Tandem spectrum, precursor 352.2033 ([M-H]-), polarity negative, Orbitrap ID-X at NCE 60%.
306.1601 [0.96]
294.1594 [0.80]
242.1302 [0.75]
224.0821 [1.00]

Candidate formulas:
C21H27N3O2 (+0.7 ppm), C14H27N9S (-1.2 ppm), C16H28ClN7 (+3.1 ppm); 15 CHNOPSFCl formulas within 5 ppm
Best-fit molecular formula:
C21H27N3O2
Compound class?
Quinolines and derivatives / Aminoquinolines and derivatives
Structure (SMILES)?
Cc1cc(N2CCOCC2)nc2ccc(NC(=O)C3CCCCC3)cc12
